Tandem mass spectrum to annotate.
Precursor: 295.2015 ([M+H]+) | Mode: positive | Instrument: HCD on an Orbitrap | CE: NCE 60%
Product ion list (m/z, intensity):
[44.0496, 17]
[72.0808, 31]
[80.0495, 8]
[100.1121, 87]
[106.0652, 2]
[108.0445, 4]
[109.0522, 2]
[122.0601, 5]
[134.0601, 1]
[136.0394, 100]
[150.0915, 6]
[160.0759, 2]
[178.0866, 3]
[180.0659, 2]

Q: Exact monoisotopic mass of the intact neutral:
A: 294.1943
Q: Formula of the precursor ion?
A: C16H27N2O3+
Q: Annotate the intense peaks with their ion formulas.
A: 150.0915 C9H12NO+; 136.0394 C7H6NO2+; 122.0601 C7H8NO+; 108.0445 C6H6NO+; 100.1121 C6H14N+; 80.0495 C5H6N+; 72.0808 C4H10N+; 44.0496 C2H6N+
Q: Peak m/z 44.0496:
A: C2H6N+
Q: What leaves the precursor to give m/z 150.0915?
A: C7H15NO2
Q: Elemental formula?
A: C16H26N2O3
Q: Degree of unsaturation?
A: 5
Q: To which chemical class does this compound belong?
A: Benzoic acids and derivatives
Q: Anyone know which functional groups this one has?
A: ester, tertiary amine, aniline nitrogen, benzene ring
Q: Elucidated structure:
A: CCCOc1cc(N)ccc1C(=O)OCCN(CC)CC
Q: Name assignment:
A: Propoxycaine
